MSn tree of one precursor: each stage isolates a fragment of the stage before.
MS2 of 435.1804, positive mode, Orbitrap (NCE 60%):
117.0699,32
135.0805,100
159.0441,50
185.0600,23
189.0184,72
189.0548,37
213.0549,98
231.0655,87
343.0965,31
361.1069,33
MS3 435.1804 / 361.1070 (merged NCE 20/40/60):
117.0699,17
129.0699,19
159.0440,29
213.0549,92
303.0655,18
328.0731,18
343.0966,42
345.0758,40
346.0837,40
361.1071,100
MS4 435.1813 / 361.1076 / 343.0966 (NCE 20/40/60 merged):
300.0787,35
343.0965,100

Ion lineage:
C26H27O6+, minus C4H10O gives C22H17O5+, minus H2O gives C22H15O4+
- Which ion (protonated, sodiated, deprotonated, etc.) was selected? [M+H]+
- Suggest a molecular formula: C26H26O6
- What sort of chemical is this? Isoflavonoids / Isoflavans
- 2D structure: COc1cc(O)ccc1-c1coc2c(CC=C(C)C)c3c(c(O)c2c1=O)C=CC(C)(C)O3
